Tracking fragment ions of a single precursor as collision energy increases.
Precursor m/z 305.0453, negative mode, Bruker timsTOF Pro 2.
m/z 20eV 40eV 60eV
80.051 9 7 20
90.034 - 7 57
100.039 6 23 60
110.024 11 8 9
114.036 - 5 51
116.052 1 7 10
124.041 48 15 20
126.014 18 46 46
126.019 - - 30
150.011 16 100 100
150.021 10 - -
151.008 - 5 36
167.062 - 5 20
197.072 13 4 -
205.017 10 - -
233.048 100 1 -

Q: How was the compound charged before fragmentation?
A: [M-H]-
Q: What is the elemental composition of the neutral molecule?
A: C13H11ClN4O3
Q: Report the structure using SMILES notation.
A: O=C(NC1(C(=O)O)CC1)c1cn(-c2ccccc2Cl)nn1
